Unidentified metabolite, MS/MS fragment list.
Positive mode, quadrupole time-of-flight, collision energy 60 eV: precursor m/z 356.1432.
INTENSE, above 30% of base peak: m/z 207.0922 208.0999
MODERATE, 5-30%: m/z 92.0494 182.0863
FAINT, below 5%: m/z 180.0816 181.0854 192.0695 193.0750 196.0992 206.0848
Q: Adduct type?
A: [M+H]+
Q: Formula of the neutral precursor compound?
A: C19H21N3O2S
Q: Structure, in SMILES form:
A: C1CCCCN1S(=O)(=O)c1ccc(-c2cn3ccc(C)cc3n2)cc1
